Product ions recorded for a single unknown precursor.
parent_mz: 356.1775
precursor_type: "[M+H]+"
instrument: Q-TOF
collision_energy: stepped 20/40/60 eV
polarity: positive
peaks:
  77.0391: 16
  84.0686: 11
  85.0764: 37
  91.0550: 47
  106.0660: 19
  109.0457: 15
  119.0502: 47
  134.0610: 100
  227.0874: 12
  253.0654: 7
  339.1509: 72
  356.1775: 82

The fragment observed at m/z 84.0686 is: C4H8N2+
Which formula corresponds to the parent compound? C20H22FN3O2
Degrees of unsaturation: 11
Which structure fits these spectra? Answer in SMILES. NCc1cccc(C(=O)N2CCN(C(=O)Cc3ccccc3F)CC2)c1
